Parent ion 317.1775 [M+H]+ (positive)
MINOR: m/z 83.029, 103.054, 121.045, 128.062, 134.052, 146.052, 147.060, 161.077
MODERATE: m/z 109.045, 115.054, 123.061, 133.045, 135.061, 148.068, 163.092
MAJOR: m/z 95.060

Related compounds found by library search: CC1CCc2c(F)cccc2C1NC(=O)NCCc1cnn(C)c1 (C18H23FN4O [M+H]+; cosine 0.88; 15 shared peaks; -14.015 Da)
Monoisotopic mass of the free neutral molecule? 316.1699
Candidate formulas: C17H21FN4O (+0.9 ppm), C19H25ClN2 (-1.3 ppm), C16H26ClFN2O (-4.9 ppm); 26 CHNOPSFCl formulas within 10 ppm
Which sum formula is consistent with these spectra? C17H21FN4O
Key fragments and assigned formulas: 135.061 C9H8F+; 109.045 C7H6F+; 95.060 C5H7N2+
Structurally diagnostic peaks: 109.045 = fluorobenzyl
Propose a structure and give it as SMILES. CC1CCc2c(F)cccc2C1NC(=O)NCc1nccn1C
MS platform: Bruker timsTOF Pro 2
CE: 60 eV
Collision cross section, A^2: 177.3
